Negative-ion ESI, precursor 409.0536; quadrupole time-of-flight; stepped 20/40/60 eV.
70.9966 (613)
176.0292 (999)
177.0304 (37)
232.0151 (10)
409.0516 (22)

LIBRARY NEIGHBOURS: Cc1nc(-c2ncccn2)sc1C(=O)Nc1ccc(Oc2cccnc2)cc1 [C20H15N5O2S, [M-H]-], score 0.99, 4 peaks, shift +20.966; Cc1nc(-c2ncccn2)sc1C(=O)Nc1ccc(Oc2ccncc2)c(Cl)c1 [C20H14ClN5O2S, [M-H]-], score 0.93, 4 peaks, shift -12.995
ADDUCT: [M-H]-
NEUTRAL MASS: 410.0604
CANDIDATE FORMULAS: C20H15ClN4O2S (+1.1 ppm), C16H8F2N10S (-3.3 ppm), C22H15FO5S (-3.8 ppm), C11H16Cl2F4N6O2 (-9.5 ppm); 262 CHNOPSFCl formulas within 10 ppm
FORMULA: C20H15ClN4O2S
GROUPS: amide, benzene ring, furan, thiazole, pyrimidine, aryl chloride
SMILES: c1(-c2nc(C)c(C(=O)NCc3ccc(-c4ccc(Cl)cc4)o3)s2)ncccn1
